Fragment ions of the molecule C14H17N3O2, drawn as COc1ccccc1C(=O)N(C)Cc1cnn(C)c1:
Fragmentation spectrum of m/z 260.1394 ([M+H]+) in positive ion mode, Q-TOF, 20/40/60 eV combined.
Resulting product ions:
Mz: [77.0387, 92.0260, 95.0607, 135.0443]
rel_int: [10, 5, 100, 96]
ion: ["C6H5+", null, "C5H7N2+", "C8H7O2+"]
